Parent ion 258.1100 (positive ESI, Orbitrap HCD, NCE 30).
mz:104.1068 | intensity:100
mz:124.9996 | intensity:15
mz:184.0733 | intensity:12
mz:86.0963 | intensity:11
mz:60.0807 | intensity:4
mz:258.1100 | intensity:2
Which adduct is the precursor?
[M]+
Deduce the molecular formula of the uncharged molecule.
C8H21NO6P+
Determine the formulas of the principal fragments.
184.0733 C5H15NO4P+, 124.9996 C2H6O4P+, 104.1068 C5H14NO+
Diagnostic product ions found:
184.0733 = phosphocholine head group, 104.1068 = choline, 60.0807 = protonated trimethylamine
What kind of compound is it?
Lipids and lipid-like molecules > Glycerophospholipids > Glycerophosphocholines
Inferred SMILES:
C[N+](C)(C)CCOP(=O)(O)OCC(O)CO
Molecule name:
Choline Alfoscerate
